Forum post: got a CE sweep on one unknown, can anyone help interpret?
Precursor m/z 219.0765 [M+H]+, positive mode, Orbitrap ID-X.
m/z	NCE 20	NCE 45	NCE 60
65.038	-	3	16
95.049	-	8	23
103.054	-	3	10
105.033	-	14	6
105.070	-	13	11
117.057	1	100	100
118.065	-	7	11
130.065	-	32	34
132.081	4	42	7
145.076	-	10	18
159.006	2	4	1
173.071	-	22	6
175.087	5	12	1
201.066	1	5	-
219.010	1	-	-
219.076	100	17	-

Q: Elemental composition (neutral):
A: C11H10N2O3
Q: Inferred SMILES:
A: Cc1c[nH]c(=O)n1-c1ccc(C(=O)O)cc1
